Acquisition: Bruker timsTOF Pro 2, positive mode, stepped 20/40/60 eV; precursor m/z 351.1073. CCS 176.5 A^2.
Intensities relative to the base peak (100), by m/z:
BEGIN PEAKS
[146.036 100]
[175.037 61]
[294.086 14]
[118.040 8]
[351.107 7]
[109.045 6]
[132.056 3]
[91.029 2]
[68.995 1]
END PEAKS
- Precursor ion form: [M+H]+
- what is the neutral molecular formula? C16H13F3N4O2
- Identify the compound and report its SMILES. CN(Cc1ccc(OC(F)(F)F)cc1)C(=O)c1cnn2cccnc12
- What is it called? N-methyl-N-{[4-(trifluoromethoxy)phenyl]methyl}pyrazolo[1,5-a]pyrimidine-3-carboxamide
